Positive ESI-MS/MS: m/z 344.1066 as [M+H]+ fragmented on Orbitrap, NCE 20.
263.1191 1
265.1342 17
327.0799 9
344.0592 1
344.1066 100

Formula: C17H17N3O3S
Fragments: 327.0799 C17H15N2O3S+, 265.1342 C17H17N2O+
Groups: methoxy; sulfonamide; benzene ring; pyridine
Smiles: COc1ccc2c(-c3ccc(CNS(N)(=O)=O)cc3)ccnc2c1
Name: Enpp-1-IN-1
